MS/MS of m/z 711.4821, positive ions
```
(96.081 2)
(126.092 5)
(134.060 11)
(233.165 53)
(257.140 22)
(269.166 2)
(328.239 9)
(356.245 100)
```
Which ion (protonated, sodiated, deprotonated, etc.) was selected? [2M+H]+. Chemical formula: C20H29N5O. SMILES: Cc1cc(C(=O)N2CCC(C)CC2)ccc1NCc1cn(C(C)C)nn1. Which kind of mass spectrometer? Bruker timsTOF Pro 2. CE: 20/40/60 eV combined. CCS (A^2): 268.5.
